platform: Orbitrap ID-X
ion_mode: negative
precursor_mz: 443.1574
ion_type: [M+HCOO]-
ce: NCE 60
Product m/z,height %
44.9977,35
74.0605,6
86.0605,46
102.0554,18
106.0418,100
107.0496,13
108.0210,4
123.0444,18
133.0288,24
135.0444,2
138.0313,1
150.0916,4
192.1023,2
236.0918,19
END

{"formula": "C20H22N4O5", "name": "Camostat Mesilate", "smiles": "CN(C)C(=O)COC(=O)Cc1ccc(OC(=O)c2ccc(N=C(N)N)cc2)cc1"}
